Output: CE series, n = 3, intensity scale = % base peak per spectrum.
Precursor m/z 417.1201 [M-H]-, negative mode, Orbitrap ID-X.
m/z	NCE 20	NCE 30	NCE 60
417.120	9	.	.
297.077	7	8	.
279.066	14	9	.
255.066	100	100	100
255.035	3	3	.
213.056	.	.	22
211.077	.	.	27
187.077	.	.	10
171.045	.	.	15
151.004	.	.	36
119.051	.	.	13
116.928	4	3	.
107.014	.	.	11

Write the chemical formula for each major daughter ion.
279.066 C17H11O4-; 255.066 C15H11O4-; 213.056 C13H9O3-; 211.077 C14H11O2-; 151.004 C7H3O4-; 119.051 C8H7O-; 107.014 C6H3O2-
Which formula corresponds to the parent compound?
C21H22O9
Which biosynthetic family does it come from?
Shikimates and Phenylpropanoids / Flavonoids
Structure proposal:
O=C1CC(c2ccccc2)Oc2cc(OC3OC(CO)C(O)C(O)C3O)cc(O)c21
Structure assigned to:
Pinocembrin-7-O-D-glucoside
Known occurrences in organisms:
Viscum articulatum, Viscum coloratum
